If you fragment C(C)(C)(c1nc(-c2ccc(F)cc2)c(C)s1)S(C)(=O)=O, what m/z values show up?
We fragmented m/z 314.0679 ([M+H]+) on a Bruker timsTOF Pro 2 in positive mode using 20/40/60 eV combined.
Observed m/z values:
over 30%: 234.076 [C13H13FNS+]
5 to 30%: 123.061 133.045 134.053 152.009 167.033 220.060 [C12H11FNS+]
up to 5%: 165.018 166.025 314.069 [C14H17FNO2S2+]
